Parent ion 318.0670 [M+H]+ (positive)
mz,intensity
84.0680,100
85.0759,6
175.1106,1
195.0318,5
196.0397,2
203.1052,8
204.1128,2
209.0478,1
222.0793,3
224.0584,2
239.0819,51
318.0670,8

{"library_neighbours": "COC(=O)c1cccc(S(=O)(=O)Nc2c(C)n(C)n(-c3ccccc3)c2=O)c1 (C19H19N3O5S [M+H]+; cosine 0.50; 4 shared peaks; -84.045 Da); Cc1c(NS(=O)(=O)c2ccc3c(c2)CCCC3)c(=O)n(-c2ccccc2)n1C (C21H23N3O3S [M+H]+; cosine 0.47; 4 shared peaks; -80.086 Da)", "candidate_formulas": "C11H16N3O4PS (-0.6 ppm), C12H16ClN3O3S (-1.2 ppm), C13H9ClFN7 (+1.7 ppm), C11H5F2N9O (+3.8 ppm), C13H11N5O3S (+4.6 ppm); 35 CHNOPSFCl formulas within 5 ppm", "formula": "C12H16ClN3O3S", "rdbe": "6", "groups": "aniline nitrogen, sulfonamide, benzene ring, aryl chloride", "smiles": "O=S(C)(=O)Nc1c(Cl)ccc(OCC2=NCCN2)c1C", "name": "Dabuzalgron", "instrument": "Orbitrap ID-X", "collision_energy": "NCE 30%"}
